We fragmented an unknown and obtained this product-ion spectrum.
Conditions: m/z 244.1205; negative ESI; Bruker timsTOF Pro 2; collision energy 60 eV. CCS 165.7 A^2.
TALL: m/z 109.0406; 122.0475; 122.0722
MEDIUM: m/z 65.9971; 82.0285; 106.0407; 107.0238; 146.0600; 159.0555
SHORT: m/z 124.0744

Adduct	[M-H]-
Formula	C12H15N5O
Groups	aniline nitrogen, pyrimidine
Name	2-{[(2,6-dimethylpyrimidin-4-yl)amino]methyl}-6-methyl-3,4-dihydropyrimidin-4-one
Smiles	n1c(C)cc(NCc2nc(C)cc(=O)[nH]2)nc1C
